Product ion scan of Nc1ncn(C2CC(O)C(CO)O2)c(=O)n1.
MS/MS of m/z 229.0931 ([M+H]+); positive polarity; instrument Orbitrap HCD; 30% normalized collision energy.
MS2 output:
+++ (30-100%): 113.0454 [C3H5N4O+]
++ (5-30%): 86.0345,81.0331 [C5H5O+]
